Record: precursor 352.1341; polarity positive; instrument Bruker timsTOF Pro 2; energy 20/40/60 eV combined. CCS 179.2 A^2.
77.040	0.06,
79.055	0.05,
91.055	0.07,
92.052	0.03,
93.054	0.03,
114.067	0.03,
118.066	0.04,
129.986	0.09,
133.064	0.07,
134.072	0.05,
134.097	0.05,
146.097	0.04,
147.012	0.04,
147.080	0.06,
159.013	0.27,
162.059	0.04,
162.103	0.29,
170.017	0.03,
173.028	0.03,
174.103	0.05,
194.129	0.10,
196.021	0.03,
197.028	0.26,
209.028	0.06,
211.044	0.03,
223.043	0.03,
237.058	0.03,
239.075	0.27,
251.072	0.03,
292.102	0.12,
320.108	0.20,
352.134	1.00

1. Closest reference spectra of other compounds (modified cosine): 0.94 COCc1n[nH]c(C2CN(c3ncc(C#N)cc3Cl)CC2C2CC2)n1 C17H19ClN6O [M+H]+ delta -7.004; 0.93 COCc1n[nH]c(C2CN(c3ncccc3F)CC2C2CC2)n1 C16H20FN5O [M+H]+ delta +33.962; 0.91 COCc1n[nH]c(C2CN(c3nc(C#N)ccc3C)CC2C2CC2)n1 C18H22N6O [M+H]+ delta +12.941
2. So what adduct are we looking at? [M+H]+
3. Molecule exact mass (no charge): 351.1262
4. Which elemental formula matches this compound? C16H19ClFN5O
5. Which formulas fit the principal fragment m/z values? 239.075 C12H13ClFN2+, 162.103 C9H12N3+, 159.013 C6H5ClFN2+
6. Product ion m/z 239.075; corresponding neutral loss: C4H7N3O
7. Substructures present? methoxy; pyridine; pyrrolidine; aryl fluoride; aryl chloride
8. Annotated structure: COCc1n[nH]c(C2CN(c3ncc(Cl)cc3F)CC2C2CC2)n1
